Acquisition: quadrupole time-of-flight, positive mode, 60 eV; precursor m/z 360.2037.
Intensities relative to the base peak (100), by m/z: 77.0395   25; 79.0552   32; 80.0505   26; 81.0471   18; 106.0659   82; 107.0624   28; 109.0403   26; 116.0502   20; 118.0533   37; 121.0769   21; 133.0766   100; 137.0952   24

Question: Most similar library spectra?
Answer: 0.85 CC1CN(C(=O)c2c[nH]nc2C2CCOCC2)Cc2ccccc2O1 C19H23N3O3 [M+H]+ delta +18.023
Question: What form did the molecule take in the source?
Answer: [M+H]+
Question: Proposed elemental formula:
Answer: C18H25N5O3
Question: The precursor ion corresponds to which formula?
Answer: C18H26N5O3+
Question: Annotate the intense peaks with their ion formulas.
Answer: 133.0766 C8H9N2+; 118.0533 C7H6N2+; 106.0659 C7H8N+
Question: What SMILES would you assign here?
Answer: C1CC(c2n[nH]cc2C(=O)N2CCOC(C)(c3cnn(C)c3)C2)CCO1
